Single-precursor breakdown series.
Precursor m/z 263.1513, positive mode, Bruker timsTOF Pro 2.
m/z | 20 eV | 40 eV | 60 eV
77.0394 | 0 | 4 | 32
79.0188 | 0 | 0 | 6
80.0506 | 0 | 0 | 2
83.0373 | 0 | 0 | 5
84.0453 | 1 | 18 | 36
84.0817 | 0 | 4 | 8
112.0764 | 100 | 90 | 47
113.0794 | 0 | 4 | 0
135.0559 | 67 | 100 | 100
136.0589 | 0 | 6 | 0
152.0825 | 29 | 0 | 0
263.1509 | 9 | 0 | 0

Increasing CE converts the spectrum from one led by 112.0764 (C6H10NO+) to one led by 135.0559 (C7H7N2O+).
adduct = [M+H]+
fragments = 152.0825 C7H10N3O+; 135.0559 C7H7N2O+; 112.0764 C6H10NO+; 84.0453 C4H6NO+
formula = C13H18N4O2
smiles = N1(CC)CC(NC(=O)c2cc3n(n2)CCC3)CC1=O
